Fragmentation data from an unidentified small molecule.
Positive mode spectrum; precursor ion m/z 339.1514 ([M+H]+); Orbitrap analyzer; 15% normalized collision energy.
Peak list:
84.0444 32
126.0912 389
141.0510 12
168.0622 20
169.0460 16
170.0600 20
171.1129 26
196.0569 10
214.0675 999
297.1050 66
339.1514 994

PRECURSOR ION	C17H21F2N2O3+
FRAGMENTS	297.1050 C14H15F2N2O3+; 214.0675 C10H10F2NO2+; 126.0912 C7H12NO+
FORMULA	C17H20F2N2O3
SMILES	C1OCC1(NC(=O)C1CCC(=O)N1C(C)C)c1c(F)cccc1F
